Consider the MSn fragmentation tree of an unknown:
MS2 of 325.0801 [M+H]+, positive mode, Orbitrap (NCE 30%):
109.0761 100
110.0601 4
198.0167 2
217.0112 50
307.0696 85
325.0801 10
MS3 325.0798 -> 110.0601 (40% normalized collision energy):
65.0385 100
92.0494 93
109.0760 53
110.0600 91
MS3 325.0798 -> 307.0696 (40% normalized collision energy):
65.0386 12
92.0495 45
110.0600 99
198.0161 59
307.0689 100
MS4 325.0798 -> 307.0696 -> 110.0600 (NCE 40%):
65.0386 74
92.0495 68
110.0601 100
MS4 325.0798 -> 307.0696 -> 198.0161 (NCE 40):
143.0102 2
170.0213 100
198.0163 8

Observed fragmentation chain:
C15H12F3N2O3+ -(H2O)-> C15H10F3N2O2+ -(C6H7NO)-> C9H3F3NO+
- Formula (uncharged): C15H11F3N2O3
- Annotation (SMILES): Cc1cccc(NC(=O)c2ccc(C(F)(F)F)cc2C(=O)O)n1
